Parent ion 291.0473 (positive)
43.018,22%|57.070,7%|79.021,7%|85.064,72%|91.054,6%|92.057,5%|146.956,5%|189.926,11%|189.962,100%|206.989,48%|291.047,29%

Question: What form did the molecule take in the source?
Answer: [M+H]+
Question: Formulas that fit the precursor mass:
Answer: C9H14Cl2F2N2O2 (-0.1 ppm), C18H10O2S (-0.4 ppm), C10H14N2O4S2 (+1.8 ppm), C13H10F4OS (+4.1 ppm), C9H10F4O6 (-4.6 ppm); 33 CHNOPSFCl formulas within 5 ppm
Question: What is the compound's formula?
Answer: C10H14N2O4S2
Question: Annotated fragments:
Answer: 206.989 C5H7N2O3S2+; 189.962 C5H4NO3S2+; 146.956 C4H3O2S2+; 85.064 C5H9O+; 57.070 C4H9+; 43.018 C2H3O+
Question: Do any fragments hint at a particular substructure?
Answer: 57.070 = butyl cation
Question: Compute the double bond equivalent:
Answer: 5
Question: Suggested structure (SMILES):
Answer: CC1(NC(=O)c2csc(S(N)(=O)=O)c2)CCOC1
Question: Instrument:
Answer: Orbitrap ID-X
Question: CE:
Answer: NCE 30%
